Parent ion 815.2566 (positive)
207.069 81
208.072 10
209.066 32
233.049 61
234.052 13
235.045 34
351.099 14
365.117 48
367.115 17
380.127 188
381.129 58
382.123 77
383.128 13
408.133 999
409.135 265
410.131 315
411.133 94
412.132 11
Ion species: [2M+H]+
Give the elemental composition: C20H18ClN7O
What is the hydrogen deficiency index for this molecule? 15
2D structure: CCc1c(C(=O)Nc2cccc(-c3nnnn3C)c2)cnn1-c1cccc(Cl)c1
Which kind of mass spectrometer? Bruker timsTOF Pro 2
CE: 40 eV
Collision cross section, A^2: 284.3
